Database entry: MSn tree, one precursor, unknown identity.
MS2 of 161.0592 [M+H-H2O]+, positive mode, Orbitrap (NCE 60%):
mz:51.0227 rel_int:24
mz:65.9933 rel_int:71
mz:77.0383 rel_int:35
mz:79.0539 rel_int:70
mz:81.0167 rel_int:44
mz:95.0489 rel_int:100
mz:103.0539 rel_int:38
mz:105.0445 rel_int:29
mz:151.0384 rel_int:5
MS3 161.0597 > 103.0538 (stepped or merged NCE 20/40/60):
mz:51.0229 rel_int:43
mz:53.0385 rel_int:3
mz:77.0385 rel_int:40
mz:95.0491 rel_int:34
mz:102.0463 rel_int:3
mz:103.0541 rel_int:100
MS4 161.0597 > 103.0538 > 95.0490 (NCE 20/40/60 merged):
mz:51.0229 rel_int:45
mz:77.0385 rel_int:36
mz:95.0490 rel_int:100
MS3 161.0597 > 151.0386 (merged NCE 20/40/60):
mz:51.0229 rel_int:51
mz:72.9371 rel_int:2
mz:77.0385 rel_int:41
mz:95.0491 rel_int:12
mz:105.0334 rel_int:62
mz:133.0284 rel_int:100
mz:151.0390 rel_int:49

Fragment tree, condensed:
C10H9O2+ -(C2H2O2)-> C8H7+
Top-ranked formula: C10H10O3
Structural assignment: CC1COc2c(C(=O)O)cccc21
